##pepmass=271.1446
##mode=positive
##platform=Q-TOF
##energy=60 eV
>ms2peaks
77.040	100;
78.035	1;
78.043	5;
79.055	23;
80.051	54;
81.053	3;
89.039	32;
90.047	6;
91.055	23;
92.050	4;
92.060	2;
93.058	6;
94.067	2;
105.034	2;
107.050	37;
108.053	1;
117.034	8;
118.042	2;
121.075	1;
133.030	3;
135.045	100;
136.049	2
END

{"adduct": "[M+H]+", "candidate_formulas": "C9H18N8S (-0.7 ppm), C8H20ClFN6O (+0.8 ppm), C7H20FN6O2P (+1.4 ppm), C16H18N2O2 (+1.8 ppm), C13H19FN2O3 (-2.4 ppm); 20 CHNOPSFCl formulas within 10 ppm", "formula": "C16H18N2O2", "diagnostic_ions": "91.055 = benzyl/tropylium, 77.040 = phenyl", "rdbe": "9", "groups": "carboxylic acid; tertiary amine; benzene ring; pyridine", "smiles": "CCN(Cc1ccncc1)Cc1cccc(C(=O)O)c1"}
